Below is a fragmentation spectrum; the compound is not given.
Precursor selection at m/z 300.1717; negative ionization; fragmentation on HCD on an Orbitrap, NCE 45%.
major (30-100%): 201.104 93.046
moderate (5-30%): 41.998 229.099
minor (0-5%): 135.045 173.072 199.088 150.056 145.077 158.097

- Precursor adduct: [M-H]-
- What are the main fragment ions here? 229.099 C13H13N2O2-; 201.104 C12H13N2O-; 173.072 C10H9N2O-; 135.045 C8H7O2-; 93.046 C5H5N2-; 41.998 CNO-
- Diagnostic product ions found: 41.998 = cyanate
- Which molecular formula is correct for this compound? C17H23N3O2
- Detected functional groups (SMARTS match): amide; pyridine; pyrrolidine
- Write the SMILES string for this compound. C1CCN(C(=O)C2CCCCC2C(=O)Nc2ccncc2)C1
